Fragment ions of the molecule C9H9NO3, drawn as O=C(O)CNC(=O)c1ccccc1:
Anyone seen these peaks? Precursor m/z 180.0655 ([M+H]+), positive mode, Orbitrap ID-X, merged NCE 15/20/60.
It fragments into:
51.0228 : 4
53.0384 : 3
77.0384 : 9
95.0489 : 58
101.0029 : 6
105.0332 : 100
